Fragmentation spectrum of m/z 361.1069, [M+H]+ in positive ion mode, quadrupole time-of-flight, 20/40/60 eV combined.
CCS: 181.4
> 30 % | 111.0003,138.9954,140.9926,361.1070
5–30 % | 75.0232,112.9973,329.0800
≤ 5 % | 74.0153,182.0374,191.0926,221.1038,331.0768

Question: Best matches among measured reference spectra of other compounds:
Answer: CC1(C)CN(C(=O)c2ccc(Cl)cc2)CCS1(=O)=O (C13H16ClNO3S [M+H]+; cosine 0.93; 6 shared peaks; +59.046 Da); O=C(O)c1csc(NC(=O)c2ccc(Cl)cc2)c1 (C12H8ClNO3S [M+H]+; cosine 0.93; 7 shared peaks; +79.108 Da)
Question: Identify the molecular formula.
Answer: C17H17ClN4O3
Question: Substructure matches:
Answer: ester, amide, methoxy, benzene ring, piperazine, pyrimidine, aryl chloride
Question: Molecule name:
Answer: methyl 2-[4-(3-chlorobenzoyl)piperazin-1-yl]pyrimidine-5-carboxylate
Question: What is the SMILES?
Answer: COC(=O)c1cnc(N2CCN(C(=O)c3cccc(Cl)c3)CC2)nc1
